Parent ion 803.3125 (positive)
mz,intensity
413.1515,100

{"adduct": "[2M+Na]+", "formula": "C20H26N2O4S", "instrument": "Bruker timsTOF Pro 2", "collision_energy": "60 eV", "ccs": "263.7"}
